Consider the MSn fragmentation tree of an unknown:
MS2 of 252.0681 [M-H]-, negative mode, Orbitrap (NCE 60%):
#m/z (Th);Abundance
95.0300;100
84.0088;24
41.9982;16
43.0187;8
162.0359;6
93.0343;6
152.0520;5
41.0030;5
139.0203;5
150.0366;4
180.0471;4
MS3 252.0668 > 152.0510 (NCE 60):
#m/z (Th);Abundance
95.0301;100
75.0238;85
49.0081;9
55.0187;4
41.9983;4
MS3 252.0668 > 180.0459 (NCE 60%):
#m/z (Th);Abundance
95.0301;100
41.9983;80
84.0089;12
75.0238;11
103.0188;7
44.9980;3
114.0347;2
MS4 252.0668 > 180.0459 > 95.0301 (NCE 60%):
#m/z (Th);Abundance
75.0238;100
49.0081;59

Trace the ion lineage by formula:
C12H11FNO4- -(CH5FO4)-> C11H6N-
C12H11FNO4- -(FH5O3)-> C12H6NO-
- Identify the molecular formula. C12H12FNO4
- What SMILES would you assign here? O=C(O)C1CC(O)CN1C(=O)c1ccc(F)cc1
